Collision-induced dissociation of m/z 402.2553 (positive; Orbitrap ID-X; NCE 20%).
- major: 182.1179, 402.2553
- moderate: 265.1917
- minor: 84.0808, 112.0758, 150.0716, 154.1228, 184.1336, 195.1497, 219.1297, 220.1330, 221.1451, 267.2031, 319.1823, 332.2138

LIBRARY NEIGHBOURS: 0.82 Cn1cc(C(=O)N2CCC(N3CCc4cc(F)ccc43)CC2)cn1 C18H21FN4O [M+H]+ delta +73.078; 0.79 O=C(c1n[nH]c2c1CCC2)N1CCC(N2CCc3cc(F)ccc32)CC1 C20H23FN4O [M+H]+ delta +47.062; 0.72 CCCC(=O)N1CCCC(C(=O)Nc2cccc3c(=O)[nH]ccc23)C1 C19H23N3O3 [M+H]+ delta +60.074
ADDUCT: [M+H]+
FORMULA: C23H32FN3O2
DIAGNOSTIC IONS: 84.0808 = tetrahydropyridinium (piperidine type)
SMILES: CCCC(=O)N1CCCC(C(=O)N2CCC(N3CCc4cc(F)ccc43)CC2)C1
